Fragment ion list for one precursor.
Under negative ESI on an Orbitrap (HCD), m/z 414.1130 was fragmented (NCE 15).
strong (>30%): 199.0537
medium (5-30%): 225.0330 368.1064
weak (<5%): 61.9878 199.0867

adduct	[M+HCOO]-
neutral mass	369.1147
precursor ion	C20H20N3O5S-
fragments	368.1064 C19H18N3O3S-; 225.0330 C9H9N2O3S-; 199.0537 C8H11N2O2S-
neutral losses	CH2O2 (formic acid from the adduct) to 368.1064
formula	C19H19N3O3S
rdbe	12
groups	sulfonamide; urea; benzene ring
smiles	c1ccc2c(NC(=O)Nc3ccc(S(=O)(=O)NCC)cc3)cccc2c1
